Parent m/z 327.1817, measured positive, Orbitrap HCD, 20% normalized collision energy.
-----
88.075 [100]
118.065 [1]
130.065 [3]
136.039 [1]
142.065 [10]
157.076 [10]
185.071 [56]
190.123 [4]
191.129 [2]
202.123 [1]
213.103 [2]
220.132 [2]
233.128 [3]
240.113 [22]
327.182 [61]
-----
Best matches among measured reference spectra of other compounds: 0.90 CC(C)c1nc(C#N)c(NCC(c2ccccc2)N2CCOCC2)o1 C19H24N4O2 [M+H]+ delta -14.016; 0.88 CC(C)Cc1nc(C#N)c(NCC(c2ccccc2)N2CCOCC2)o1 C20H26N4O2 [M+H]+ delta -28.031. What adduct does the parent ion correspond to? [M+H]+. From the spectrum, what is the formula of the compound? C18H22N4O2. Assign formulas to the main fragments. 240.113 C14H14N3O+; 190.123 C12H16NO+; 157.076 C10H9N2+; 142.065 C10H8N+; 130.065 C9H8N+; 88.075 C4H10NO+. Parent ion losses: C4H9NO (morpholine) to 240.113. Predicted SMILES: CCc1nc(C#N)c(NCC(c2ccccc2)N2CCOCC2)o1.
